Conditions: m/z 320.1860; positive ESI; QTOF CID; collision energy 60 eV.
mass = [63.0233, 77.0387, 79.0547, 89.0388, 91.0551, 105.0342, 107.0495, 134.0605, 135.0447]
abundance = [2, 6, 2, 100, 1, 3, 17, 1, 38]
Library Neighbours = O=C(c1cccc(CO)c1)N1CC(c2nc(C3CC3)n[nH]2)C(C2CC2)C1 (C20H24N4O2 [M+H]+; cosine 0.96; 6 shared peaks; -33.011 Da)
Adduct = [M+H]+
Candidate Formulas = C18H25NO4 (+1.1 ppm), C16H27F2NOS (+1.8 ppm), C11H22F5N5 (-2.5 ppm); 20 CHNOPSFCl formulas within 10 ppm
Formula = C18H25NO4
Smiles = O=C(c1cccc(CO)c1)N1CCC(OCC2CCCO2)CC1
